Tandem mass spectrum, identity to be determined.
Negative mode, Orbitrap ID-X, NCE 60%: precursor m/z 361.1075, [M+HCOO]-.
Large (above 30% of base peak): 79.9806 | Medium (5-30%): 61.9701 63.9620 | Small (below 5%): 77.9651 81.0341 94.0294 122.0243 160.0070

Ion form [M+HCOO]-; neutral M computed as 361.1075 - 44.9982 = 316.1093.
A 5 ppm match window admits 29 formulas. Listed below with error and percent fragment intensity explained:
C13H20N2O5S 0.0 ppm, 100%
C9H16F4N6S -0.1 ppm, 100%
C11H22F2N2O2S2 +0.7 ppm, 97%
C14H16N6OS -4.2 ppm, 100%
C14H21FN2OS2 +4.3 ppm, 100%
Fragments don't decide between C13H20N2O5S and C9H16F4N6S here. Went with C13H20N2O5S (0.0 ppm, RDBE 5).
MS2 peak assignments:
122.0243 C6H4NO2-, loss of C8H17NO5S
79.9806 H2NO2S-, loss of C14H19NO5
63.9620 O2S-, loss of C14H21N2O5
61.9701 NOS-, loss of C14H21NO6
Interpreted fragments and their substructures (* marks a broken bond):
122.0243 *NC(=O)c1cc(*)c(C)o1
79.9806 *S(N)(=O)=O
ID: C(=O)(NC1(CC)CCOCC1)c1cc(S(N)(=O)=O)c(C)o1  FORMULA: C13H20N2O5S
